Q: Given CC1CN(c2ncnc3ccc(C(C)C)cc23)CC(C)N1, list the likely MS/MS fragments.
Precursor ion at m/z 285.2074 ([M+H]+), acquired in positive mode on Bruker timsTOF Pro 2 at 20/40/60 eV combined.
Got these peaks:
157.074   12
158.082   10
171.089   6
173.107   22 (C11H13N2+)
186.106   9
201.136   10
212.119   19 (C13H14N3+)
214.133   7 (C13H16N3+)
228.150   27 (C14H18N3+)
285.208   100 (C17H25N4+)
